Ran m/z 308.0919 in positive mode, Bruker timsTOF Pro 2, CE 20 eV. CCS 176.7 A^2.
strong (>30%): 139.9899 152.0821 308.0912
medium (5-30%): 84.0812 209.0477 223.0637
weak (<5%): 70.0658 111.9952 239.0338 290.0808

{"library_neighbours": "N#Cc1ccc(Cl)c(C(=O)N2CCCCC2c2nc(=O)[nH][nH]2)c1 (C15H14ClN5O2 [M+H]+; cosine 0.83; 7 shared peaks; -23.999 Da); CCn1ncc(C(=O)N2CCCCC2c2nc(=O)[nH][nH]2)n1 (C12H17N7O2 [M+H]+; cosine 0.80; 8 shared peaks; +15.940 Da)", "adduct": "[M+H]+", "formula": "C13H14ClN5O2", "fragments": "290.0808 C13H13ClN5O+, 223.0637 C11H12ClN2O+, 209.0477 C10H10ClN2O+, 152.0821 C7H10N3O+, 139.9899 C6H3ClNO+, 84.0812 C5H10N+, 70.0658 C4H8N+", "diagnostic_ions": "84.0812 = tetrahydropyridinium (piperidine type)", "smiles": "O=C(c1cncc(Cl)c1)N1CCCCC1c1nc(=O)[nH][nH]1"}
